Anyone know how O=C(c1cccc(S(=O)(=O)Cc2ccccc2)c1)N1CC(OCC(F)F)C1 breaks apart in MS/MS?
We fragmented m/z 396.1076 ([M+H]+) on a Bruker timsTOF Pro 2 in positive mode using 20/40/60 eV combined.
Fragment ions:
+++ 30-100%	396.108 [C19H20F2NO4S+], 91.055 [C4H8FO+], 241.092
++ 5-30%	104.026, 259.043 [C14H11O3S+], 153.001 [C7H5O2S+], 76.031 [C6H4+]
+ 0-5%	132.045 [C5H7FNO2+], 151.993 [C7H4O2S+], 125.006
